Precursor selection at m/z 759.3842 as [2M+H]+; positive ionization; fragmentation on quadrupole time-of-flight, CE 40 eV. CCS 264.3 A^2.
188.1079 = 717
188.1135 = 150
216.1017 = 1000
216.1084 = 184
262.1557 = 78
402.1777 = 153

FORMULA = C22H25N3O3
FRAGMENTS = 262.1557 C14H20N3O2+, 216.1017 C13H14NO2+, 188.1079 C12H14NO+
GROUPS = amide, benzene ring, pyrrolidine
SMILES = CC(=O)N(C)c1cccc(NC(=O)C2CCCN2C(=O)Cc2ccccc2)c1
